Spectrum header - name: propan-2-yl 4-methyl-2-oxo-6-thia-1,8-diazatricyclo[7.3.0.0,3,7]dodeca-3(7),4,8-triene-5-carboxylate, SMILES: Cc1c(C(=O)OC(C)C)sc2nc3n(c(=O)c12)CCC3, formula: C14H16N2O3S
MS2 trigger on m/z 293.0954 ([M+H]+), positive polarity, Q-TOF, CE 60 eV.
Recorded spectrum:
HIGH (above 30% of base peak): 140.017	152.017	196.007	205.044	207.059	251.049
MID (5-30%): 85.012	110.006	112.022	124.023	151.034	184.007
Ion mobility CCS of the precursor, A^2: 167.7
